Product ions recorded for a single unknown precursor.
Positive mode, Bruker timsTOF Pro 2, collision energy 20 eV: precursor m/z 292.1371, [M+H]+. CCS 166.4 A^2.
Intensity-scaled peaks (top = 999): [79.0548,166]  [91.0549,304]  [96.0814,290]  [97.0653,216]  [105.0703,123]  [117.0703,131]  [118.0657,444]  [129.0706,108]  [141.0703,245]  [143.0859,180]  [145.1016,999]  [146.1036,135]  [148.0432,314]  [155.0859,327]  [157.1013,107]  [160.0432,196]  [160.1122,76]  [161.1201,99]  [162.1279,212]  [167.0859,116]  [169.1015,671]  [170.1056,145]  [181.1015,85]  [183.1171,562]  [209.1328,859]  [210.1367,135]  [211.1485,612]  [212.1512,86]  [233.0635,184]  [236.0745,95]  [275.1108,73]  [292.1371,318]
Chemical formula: C16H21NO2S. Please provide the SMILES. C#CCCCS(=O)(=O)N1CC(C)(C)C1c1ccccc1.
